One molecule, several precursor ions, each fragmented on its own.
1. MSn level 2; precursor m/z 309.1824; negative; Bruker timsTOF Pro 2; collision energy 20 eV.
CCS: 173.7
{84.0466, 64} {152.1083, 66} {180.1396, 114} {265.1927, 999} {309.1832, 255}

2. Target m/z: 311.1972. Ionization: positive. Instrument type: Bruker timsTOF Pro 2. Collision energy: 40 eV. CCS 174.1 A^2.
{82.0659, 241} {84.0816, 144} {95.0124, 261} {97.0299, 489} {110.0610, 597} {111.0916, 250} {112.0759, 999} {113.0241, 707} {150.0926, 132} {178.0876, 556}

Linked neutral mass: 310.1897 from 309.1824 as [M-H]-, 310.1899 from 311.1972 as [M+H]+
Formula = C16H26N2O4
Fragments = from the [M-H]- precursor, 265.1927 C15H25N2O2-, 180.1396 C11H18NO-, 152.1083 C9H14NO-, 84.0466 C4H6NO-
Smiles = CC(C)C(C)NC(=O)C1CCN(C(=O)C2(C(=O)O)CC2)CC1
Name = 1-{4-[(3-methylbutan-2-yl)carbamoyl]piperidine-1-carbonyl}cyclopropane-1-carboxylic acid
